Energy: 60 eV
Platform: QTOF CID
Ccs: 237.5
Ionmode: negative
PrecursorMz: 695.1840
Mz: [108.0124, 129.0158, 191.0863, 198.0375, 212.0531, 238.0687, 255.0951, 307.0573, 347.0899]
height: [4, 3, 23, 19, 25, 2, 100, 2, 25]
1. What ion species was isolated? [2M-H]-
2. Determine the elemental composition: C14H18F2N2O4S
3. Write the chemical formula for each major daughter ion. 255.0951 C12H13F2N2O2-, 212.0531 C10H8F2NO2-, 191.0863 C7H15N2O2S-
4. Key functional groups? amide, phenol, sulfonamide, benzene ring, piperazine, aryl fluoride
5. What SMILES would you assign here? CCS(=O)(=O)N1CCN(C(=O)c2cc(F)cc(F)c2O)C(C)C1
